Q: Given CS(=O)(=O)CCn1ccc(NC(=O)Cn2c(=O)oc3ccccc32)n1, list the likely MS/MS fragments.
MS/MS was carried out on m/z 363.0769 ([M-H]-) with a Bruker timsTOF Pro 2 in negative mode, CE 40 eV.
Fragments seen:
106.041 = 6 C5H4N3-, 108.020 = 100 C4H2N3O-, 118.029 = 6 C7H4NO-, 120.045 = 41 C7H6NO-, 132.045 = 18 C8H6NO-, 134.024 = 7 C7H4NO2-, 148.040 = 15 C8H6NO2-, 213.078 = 2 C11H9N4O-
Ion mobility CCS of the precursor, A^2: 184.2
